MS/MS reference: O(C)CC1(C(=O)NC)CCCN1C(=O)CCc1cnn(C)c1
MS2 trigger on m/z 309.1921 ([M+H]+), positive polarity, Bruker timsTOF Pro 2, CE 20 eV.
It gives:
Big peaks [>30%] at m/z 114.0919.
Mid-size peaks [5-30%] at m/z 173.1290; 250.1556; 277.1666; 278.1509.
Small peaks [<5%] at m/z 95.0609.
